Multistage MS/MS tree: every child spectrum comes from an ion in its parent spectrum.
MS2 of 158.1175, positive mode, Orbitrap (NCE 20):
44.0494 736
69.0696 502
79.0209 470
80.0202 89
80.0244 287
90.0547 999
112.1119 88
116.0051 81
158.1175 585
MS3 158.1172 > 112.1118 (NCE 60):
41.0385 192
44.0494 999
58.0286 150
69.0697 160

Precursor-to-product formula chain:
C8H16NO2+ -(CH2O2)-> C7H14N+
1. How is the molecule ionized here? [M+H]+
2. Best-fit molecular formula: C8H15NO2
3. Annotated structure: C1CCCC1NC(C)C(=O)O
